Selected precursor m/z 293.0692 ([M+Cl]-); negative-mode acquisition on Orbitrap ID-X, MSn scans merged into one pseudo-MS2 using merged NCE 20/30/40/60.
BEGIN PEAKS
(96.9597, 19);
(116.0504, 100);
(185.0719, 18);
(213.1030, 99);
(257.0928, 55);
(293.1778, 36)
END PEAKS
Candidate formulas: C9H15ClN6O (+0.8 ppm), C12H16F2N2S (-1.7 ppm), C14H14N2O3 (-2.5 ppm), C9H14F4N2O2 (+2.6 ppm), C7H11FN8O2 (+3.5 ppm); 10 CHNOPSFCl formulas within 5 ppm
Suggest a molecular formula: C14H14N2O3
Write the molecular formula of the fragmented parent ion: C14H14ClN2O3-
Which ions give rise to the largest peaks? 257.0928 C14H13N2O3-; 213.1030 C13H13N2O-; 185.0719 C11H9N2O-; 116.0504 C8H6N-
Structure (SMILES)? O=C(NC1(C(=O)O)CCC1)c1cc2ccccc2[nH]1
